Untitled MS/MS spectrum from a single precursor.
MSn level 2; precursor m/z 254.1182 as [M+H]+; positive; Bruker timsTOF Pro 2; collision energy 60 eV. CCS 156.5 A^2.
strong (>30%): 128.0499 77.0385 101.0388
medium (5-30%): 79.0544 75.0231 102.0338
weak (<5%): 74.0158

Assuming [M+H]+, what neutral mass results? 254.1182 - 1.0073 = 253.1109 Da.
Accurate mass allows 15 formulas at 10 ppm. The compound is C16H15NO2 (+2.5 ppm, 10 rings plus double bonds).
Annotated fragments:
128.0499 C9H6N+, loss of C7H10O2
79.0544 C6H7+, loss of C10H9NO2
77.0385 C6H5+, loss of C10H11NO2; phenyl
75.0231 C6H3+, loss of C10H13NO2
Which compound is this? [1,1'-bi(cyclopropane)]-1-yl isoquinoline-1-carboxylate, C16H15NO2, SMILES c1(C(=O)OC2(C3CC3)CC2)nccc2ccccc12.
